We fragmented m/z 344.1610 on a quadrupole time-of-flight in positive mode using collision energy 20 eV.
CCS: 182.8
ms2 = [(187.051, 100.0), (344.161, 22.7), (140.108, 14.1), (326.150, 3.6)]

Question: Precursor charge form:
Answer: [M+H]+
Question: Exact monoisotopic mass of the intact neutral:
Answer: 343.1532
Question: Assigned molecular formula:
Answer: C18H21N3O4
Question: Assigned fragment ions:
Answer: 326.150 C18H20N3O3+, 187.051 C10H7N2O2+, 140.108 C8H14NO+
Question: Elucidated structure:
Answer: Cc1nc(-c2cccc(C(=O)N3CCCCC3CCC(=O)O)c2)no1
Question: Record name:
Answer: 3-{1-[3-(5-methyl-1,2,4-oxadiazol-3-yl)benzoyl]piperidin-2-yl}propanoic acid
